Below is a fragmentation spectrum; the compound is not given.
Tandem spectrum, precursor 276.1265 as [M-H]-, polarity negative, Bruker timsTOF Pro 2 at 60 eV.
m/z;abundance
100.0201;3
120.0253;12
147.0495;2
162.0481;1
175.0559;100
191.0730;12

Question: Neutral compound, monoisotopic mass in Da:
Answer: 277.1339
Question: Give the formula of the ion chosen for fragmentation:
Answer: C13H15FN5O-
Question: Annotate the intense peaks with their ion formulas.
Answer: 191.0730 C9H8FN4-
Question: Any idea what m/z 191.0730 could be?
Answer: C9H8FN4-
Question: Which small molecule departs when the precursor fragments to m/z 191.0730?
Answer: C4H7NO
Question: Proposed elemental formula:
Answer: C13H16FN5O
Question: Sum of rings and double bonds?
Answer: 8
Question: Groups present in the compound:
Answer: urea; benzene ring; aryl fluoride
Question: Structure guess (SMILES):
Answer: CC(C)NC(=O)NCc1nc(-c2ccc(F)cc2)n[nH]1
